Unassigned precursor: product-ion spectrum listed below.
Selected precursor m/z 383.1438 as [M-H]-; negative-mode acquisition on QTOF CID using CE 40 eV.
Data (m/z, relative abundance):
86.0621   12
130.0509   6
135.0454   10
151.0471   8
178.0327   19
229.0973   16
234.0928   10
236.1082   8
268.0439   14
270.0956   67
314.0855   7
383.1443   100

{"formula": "C21H24N2O3S", "smiles": "Cc1ccc(C(=O)Nc2sc3c(c2C(=O)N2CCOCC2)CCCC3)cc1"}
